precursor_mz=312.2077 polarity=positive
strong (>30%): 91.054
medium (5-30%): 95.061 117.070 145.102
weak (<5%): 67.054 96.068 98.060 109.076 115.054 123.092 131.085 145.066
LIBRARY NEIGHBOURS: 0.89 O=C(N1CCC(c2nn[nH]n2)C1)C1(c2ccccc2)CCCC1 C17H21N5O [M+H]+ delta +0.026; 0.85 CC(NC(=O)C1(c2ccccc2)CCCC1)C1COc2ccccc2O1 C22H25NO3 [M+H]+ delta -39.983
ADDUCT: [M+H]+
FORMULA: C19H25N3O
FRAGMENTS: 145.102 C11H13+, 117.070 C9H9+, 95.061 C5H7N2+, 91.054 C7H7+, 67.054 C5H7+
RDBE: 9
GROUPS: amide, benzene ring, pyrazole
SMILES: Cn1cc(CCCNC(=O)C2(Cc3ccccc3)CCC2)cn1
INSTRUMENT: Bruker timsTOF Pro 2
COLLISION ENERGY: 40 eV
CCS: 170.6
